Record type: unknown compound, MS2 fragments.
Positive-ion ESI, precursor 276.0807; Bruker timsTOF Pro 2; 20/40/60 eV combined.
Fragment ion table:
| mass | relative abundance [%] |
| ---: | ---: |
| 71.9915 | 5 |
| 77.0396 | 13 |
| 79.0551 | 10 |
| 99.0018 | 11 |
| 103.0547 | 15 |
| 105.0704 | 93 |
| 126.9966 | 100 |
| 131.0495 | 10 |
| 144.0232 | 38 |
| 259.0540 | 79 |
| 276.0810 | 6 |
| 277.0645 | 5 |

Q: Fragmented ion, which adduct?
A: [M+H]+
Q: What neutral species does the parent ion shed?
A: H3N (ammonia) to 259.0540
Q: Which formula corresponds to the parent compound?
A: C13H13N3O2S
Q: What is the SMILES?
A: Cc1ccccc1CC(=O)Nc1nc(C(N)=O)cs1
Q: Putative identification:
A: 2-[2-(2-methylphenyl)acetamido]-1,3-thiazole-4-carboxamide
